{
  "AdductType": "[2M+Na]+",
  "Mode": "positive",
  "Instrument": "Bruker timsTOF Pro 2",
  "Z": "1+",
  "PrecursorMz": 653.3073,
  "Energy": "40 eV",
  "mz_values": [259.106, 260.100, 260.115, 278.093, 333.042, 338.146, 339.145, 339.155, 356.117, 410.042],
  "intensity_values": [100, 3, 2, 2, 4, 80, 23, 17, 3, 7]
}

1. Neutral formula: C17H21N3O3
2. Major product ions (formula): 259.106 C12H16N2NaO3+
3. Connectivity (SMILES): COc1cc(OC)cc(N2CCC(NCc3ccc[nH]3)C2=O)c1
